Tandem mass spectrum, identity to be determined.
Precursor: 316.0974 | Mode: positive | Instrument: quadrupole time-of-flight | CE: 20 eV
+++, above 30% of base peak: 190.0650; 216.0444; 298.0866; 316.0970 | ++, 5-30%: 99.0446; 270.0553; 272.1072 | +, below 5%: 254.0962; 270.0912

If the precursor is [M+H]+, then M = 316.0974 - 1.0073 = 315.0901 Da.
Accurate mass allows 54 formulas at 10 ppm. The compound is C12H17N3O5S (+3.9 ppm, 6 rings plus double bonds).
Peak-by-peak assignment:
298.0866 C12H16N3O4S+, loss of water (H2O)
272.1072 C11H18N3O3S+, loss of carbon dioxide (CO2)
270.0553 C10H12N3O4S+, loss of C2H6O
254.0962 C11H16N3O2S+, loss of CH2O3
216.0444 C7H10N3O3S+, loss of C5H8O2
190.0650 C6H12N3O2S+, loss of C6H6O3
99.0446 C5H7O2+, loss of C7H11N3O3S
Match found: C12H17N3O5S / CS(=O)(=O)CCn1ccc(NC(=O)C2(C(=O)O)CCC2)n1
